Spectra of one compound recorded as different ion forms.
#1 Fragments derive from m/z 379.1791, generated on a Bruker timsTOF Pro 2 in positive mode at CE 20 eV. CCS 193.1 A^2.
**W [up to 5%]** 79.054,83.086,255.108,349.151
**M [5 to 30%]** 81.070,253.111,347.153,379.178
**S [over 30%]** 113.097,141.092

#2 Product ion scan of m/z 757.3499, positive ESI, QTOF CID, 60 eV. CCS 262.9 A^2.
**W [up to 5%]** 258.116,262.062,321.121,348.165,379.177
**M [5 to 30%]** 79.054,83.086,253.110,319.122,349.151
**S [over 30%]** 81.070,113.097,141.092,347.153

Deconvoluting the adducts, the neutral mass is 378.1718 from 379.1791 as [M+H]+, 378.1713 from 757.3499 as [2M+H]+.
Identify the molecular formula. C20H27ClN2O3
Peak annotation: from the [M+H]+ precursor, 347.153 C19H24ClN2O2+, 253.111 C13H18ClN2O+, 141.092 C8H13O2+, 113.097 C7H13O+, 81.070 C6H9+
Annotated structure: COCCC1(C(=O)Nc2cc(C(=O)N3CCCCC3)ccc2Cl)CCC1
